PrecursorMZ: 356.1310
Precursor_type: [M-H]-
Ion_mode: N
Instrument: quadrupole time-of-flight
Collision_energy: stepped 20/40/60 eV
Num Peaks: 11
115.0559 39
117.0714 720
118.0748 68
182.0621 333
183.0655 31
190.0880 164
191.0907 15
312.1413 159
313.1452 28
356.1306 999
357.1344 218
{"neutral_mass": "357.1376", "precursor_ion": "C20H19FNO4-", "fragments": "312.1413 C19H19FNO2-, 182.0621 C9H9FNO2-, 117.0714 C9H9-", "neutral_losses": "CO2 (carbon dioxide) to 312.1413", "formula": "C20H20FNO4", "rdbe": "11", "groups": "carboxylic acid, amide, methoxy, benzene ring, pyrrolidine, aryl fluoride", "smiles": "COC(C(=O)N1CC(C(=O)O)C(c2ccccc2)C1)c1ccc(F)cc1"}
